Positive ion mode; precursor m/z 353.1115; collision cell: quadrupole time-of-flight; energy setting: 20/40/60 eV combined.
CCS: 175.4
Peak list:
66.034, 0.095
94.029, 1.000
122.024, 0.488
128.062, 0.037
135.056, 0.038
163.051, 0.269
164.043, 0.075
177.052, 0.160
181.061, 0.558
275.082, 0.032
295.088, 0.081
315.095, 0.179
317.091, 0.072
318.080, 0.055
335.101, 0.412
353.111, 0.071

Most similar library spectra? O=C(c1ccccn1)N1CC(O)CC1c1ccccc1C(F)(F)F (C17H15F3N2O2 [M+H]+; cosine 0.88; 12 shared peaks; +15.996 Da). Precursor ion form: [M+H]+. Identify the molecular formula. C17H15F3N2O3. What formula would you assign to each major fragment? 335.101 C17H14F3N2O2+, 181.061 C8H9N2O3+, 163.051 C8H7N2O2+, 122.024 C6H4NO2+, 94.029 C5H4NO+. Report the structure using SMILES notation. O=C(c1cccc(=O)[nH]1)N1CC(O)CC1c1cccc(C(F)(F)F)c1.
